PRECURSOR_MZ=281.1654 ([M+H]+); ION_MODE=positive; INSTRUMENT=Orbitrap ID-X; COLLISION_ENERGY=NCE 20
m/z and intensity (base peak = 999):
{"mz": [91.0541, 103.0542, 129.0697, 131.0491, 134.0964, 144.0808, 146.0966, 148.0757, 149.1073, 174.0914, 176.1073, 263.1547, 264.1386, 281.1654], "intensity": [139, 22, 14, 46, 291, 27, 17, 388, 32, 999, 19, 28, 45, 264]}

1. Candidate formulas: C18H20N2O (+2.0 ppm), C15H21FN2O2 (-2.1 ppm), C8H18F2N8O (+3.4 ppm), C8H21FN8S (-4.5 ppm), C17H25ClO (-4.5 ppm); 8 CHNOPSFCl formulas within 5 ppm
2. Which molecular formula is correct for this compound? C18H20N2O
3. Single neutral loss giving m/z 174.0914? C7H9N
4. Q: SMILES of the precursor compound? NCCN(Cc1ccccc1)C(=O)C1Cc2ccccc21
